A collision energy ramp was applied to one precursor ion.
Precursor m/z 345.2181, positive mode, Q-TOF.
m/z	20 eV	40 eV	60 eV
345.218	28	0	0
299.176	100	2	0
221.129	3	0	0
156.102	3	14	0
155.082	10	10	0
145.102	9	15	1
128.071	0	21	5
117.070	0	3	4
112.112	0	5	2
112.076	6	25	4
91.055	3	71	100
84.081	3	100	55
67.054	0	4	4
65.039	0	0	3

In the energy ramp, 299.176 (C18H23N2O2+) starts as the base peak and 91.055 (C7H7+) ends as it.
Ionization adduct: [M+H]+. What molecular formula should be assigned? C20H28N2O3. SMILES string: CCOC(=O)N1CCCC(C(=O)NCC2(c3ccccc3)CCC2)C1. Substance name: ethyl 3-{[(1-phenylcyclobutyl)methyl]carbamoyl}piperidine-1-carboxylate.
